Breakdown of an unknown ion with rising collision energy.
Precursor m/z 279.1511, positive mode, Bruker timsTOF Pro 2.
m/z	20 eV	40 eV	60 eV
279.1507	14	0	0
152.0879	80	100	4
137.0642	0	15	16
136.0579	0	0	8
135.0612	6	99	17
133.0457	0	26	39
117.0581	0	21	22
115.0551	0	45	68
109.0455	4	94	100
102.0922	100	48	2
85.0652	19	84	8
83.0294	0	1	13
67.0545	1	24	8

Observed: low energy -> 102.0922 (C5H12NO+) base peak; high energy -> 109.0455 (C7H6F+) base peak.
- In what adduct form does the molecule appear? [M+H]+
- Can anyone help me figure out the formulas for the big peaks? 152.0879 C9H11FN+, 137.0642 C8H8FN+, 135.0612 C9H8F+, 133.0457 C9H6F+, 109.0455 C7H6F+, 102.0922 C5H12NO+, 85.0652 C5H9O+, 67.0545 C5H7+
- What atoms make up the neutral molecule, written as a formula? C15H19FN2O2
- Canonical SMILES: O=C(NCC1CCCO1)NC1CC1c1ccccc1F
